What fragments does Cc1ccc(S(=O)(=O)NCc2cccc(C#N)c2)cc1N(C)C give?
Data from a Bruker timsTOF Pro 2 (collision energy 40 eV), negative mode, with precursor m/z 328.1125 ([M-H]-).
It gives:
63.9628 17
64.9707 12
102.0355 100
115.0885 18
119.0730 5
119.0758 6
127.0294 4
132.0445 2
134.0973 29
136.0763 34
166.0315 7
166.0359 5
182.0291 9
183.0350 5
184.0440 37
198.0596 75
312.0801 18
328.1141 16
CCS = 182.7
